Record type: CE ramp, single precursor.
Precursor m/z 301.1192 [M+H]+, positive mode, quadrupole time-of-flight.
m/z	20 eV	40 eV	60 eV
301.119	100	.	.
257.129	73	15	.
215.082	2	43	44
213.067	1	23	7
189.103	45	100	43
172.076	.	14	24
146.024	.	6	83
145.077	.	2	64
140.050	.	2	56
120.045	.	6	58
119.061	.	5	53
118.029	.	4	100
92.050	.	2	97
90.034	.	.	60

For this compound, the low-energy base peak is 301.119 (C16H17N2O4+) and the high-energy base peak is 118.029 (C7H4NO+).
Determine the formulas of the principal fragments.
257.129 C15H17N2O2+, 215.082 C12H11N2O2+, 213.067 C12H9N2O2+, 189.103 C11H13N2O+, 172.076 C11H10NO+, 146.024 C8H4NO2+, 145.077 C9H9N2+, 140.050 C10H6N+
Identify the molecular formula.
C16H16N2O4
Structure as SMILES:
Cc1nc(-c2cccc(NC(=O)C3(C(=O)O)CC3)c2)oc1C
